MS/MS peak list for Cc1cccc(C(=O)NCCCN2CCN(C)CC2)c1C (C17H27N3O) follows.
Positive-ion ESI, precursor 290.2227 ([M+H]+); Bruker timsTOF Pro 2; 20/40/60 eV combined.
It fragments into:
77.0390 (0.09)
79.0546 (0.10)
103.0547 (0.07)
105.0704 (0.57)
133.0653 (1.00)
141.1387 (0.03)
190.1233 (0.58)
290.2235 (0.69)
